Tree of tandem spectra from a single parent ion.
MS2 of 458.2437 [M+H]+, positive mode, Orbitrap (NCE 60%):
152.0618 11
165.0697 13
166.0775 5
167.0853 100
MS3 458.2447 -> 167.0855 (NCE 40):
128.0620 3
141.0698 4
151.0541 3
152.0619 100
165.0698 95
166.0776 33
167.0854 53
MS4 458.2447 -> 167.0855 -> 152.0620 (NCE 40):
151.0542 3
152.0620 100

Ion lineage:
C28H32N3O3+ -(C15H21N3O3)-> C13H11+ -(CH3)-> C12H8+
1. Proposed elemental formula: C28H31N3O3
2. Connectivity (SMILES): COC(=O)C(Cc1ccccc1)NC(=O)N1CCN(C(c2ccccc2)c2ccccc2)CC1
